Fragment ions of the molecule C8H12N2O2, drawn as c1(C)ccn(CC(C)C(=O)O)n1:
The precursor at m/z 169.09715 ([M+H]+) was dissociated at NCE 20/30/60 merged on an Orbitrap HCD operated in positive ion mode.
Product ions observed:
Peak: 83.06013 / 100
Peak: 69.03326 / 80
Peak: 169.09708 / 46
Peak: 151.08652 / 39
Peak: 123.09140 / 28
Peak: 43.01772 / 16
Peak: 109.07585 / 14
Peak: 45.03334 / 13
Peak: 42.03368 / 11
Peak: 56.04924 / 10
Peak: 127.04995 / 9
Peak: 41.03846 / 6
